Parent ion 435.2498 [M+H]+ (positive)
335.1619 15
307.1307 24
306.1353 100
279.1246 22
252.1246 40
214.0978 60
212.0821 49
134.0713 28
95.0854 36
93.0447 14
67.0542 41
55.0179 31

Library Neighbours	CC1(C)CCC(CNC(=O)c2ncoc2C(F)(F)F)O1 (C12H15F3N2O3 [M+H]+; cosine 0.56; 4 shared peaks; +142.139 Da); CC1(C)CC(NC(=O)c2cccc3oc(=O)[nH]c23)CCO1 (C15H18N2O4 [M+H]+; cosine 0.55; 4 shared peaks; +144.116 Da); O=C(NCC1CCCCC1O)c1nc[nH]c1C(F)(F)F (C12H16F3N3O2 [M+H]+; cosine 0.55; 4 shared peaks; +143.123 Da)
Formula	C24H30N6O2
Groups	amide; alcohol; aniline nitrogen; benzene ring; piperidine; pyrazole; pyrimidine
Smiles	C=CC(=O)Nc1cccc(Nc2cc(N3CCCCC3CCO)nc3c(CC)cnn23)c1
Name	CDK12-IN-E9
Instrument	Orbitrap ID-X
Collision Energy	NCE 60
